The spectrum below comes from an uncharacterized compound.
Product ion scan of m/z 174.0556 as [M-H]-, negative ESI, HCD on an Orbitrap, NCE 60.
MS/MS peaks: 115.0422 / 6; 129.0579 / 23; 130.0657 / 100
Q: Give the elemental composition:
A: C10H9NO2
Q: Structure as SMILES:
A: Cc1cccc2[nH]cc(C(=O)O)c12
